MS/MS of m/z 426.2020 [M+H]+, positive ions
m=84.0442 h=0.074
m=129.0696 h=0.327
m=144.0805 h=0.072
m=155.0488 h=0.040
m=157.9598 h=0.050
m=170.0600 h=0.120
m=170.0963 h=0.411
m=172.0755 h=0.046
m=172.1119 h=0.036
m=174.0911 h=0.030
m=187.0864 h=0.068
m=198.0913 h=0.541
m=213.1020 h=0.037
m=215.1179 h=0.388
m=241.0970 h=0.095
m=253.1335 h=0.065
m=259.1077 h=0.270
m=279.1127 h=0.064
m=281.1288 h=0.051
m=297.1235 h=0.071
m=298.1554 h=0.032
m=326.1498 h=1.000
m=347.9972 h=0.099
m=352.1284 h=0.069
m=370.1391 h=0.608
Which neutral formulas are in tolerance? C23H27N3O5 (-0.8 ppm), C24H28FN3OS (+2.4 ppm), C16H27N9O3S (-2.4 ppm), C22H30F2NO3P (+3.7 ppm), C11H30F2N7O6P (-3.8 ppm); 58 CHNOPSFCl formulas within 5 ppm. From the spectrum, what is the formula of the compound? C23H27N3O5. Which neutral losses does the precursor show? C4H8 (butene) to 370.1391; C5H8O2 (a Boc group, as isobutene + CO2) to 326.1498. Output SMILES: CC(C)(C)OC(=O)NCCCC#Cc1cccc2c1CN(C1CCC(=O)NC1=O)C2=O. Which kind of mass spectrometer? Orbitrap ID-X. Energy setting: stepped or merged NCE 15/20/60.
